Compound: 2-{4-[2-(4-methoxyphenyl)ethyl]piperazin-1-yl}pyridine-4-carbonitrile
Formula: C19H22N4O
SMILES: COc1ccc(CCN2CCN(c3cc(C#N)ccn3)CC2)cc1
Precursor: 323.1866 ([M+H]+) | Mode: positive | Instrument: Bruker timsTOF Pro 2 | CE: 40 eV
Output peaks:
77.0400 = 6 C6H5+
79.0555 = 9 C6H7+
91.0551 = 3 C7H7+
103.0553 = 12 C8H7+
105.0709 = 46 C8H9+
120.0580 = 10
135.0811 = 100 C9H11O+
146.0722 = 21 C8H8N3+
172.0875 = 6 C10H10N3+
Ion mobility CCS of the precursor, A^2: 184.1
